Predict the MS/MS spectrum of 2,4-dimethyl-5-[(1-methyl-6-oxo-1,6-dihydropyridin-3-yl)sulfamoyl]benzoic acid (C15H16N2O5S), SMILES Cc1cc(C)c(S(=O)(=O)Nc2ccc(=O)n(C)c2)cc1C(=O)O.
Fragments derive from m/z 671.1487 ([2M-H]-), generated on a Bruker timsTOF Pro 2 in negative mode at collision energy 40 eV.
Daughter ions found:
169.0328|245 (C8H9O2S-) / 187.0192|124 / 291.0811|122 (C14H15N2O3S-) / 335.0704|999 (C15H15N2O5S-)
CCS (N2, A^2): 241.8
